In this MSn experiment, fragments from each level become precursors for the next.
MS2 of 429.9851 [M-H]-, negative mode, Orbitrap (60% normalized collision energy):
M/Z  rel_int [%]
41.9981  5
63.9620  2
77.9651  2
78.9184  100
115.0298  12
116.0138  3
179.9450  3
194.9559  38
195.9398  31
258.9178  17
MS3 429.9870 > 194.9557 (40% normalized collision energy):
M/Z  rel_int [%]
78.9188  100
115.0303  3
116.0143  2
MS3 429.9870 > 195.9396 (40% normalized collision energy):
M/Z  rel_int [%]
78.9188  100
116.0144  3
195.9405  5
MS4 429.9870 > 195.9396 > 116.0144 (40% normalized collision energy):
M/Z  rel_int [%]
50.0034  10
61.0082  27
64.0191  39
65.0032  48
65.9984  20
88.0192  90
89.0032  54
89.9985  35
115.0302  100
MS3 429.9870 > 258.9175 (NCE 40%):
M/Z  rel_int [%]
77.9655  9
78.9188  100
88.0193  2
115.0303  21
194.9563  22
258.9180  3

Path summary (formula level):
C18H13BrN3O3S- -(C11H9NO)-> C7H4BrN2O2S-
formula: C18H14BrN3O3S
smiles: c12[nH]cc(CC(=O)NS(=O)(=O)c3cc(Br)cc(C#N)c3)c1cccc2C
